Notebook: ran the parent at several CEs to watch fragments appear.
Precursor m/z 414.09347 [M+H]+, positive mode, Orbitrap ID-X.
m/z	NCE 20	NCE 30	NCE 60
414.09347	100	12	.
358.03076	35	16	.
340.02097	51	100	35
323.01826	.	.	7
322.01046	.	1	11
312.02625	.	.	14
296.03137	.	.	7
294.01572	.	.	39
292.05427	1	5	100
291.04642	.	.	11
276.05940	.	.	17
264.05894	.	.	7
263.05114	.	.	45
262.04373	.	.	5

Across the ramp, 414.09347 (C20H20N3O3S2+) is the base peak at the low end and 292.05427 (C16H10N3OS+) at the high end.
1. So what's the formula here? C20H19N3O3S2
2. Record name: 4-(benzo[d]thiazol-5-ylamino)-6-(tert-butylsulfonyl)quinolin-7-ol
3. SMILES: CC(C)(C)S(=O)(=O)c1cc2c(Nc3ccc4scnc4c3)ccnc2cc1O
